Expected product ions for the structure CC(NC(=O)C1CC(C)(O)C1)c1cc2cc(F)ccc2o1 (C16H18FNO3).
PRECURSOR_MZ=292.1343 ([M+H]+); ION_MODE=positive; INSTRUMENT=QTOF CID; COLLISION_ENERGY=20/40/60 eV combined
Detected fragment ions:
           Peak m/z  Relative intensity                 Ion
===========================================================
            109.045                  14              C7H6F+
            112.076                  17            C6H10NO+
            115.055                  30               C9H7+
            133.045                  15              C9H6F+
            135.061                  24              C9H8F+
            145.045                   4             C10H6F+
            163.056                 100            C10H8FO+
            274.124                   4         C16H17FNO2+
